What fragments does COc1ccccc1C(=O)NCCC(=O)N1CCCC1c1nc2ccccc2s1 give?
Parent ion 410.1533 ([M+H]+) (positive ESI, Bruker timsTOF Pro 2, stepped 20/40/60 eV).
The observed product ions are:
70.0653 <4> C4H8N+
77.0388 <6> C6H5+
135.0444 <100> C8H7O2+
136.0218 <9> C7H6NS+
164.0708 <5> C9H10NO2+
188.0533 <7> C11H10NS+
205.0798 <18> C11H13N2S+
206.0816 <49> C11H12NO3+
259.0900 <4> C14H15N2OS+
410.1538 <15> C22H24N3O3S+
